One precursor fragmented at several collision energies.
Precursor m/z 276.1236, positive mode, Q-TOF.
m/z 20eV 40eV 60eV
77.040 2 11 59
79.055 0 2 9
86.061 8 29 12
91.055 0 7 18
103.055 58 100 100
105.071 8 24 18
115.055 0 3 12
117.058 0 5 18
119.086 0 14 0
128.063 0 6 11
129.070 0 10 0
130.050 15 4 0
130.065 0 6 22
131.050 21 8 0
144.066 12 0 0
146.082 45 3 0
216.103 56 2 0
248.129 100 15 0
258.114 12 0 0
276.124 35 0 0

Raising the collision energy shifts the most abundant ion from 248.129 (C14H18NO3+) to 103.055 (C8H7+).
Q: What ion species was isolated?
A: [M+H]+
Q: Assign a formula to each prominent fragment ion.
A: 258.114 C15H16NO3+; 248.129 C14H18NO3+; 216.103 C13H14NO2+; 146.082 C6H12NO3+; 144.066 C6H10NO3+; 131.050 C9H7O+; 130.065 C9H8N+; 130.050 C5H8NO3+
Q: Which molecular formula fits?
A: C15H17NO4
Q: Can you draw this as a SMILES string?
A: O=C(O)CC1COCCN1C(=O)C1Cc2ccccc21
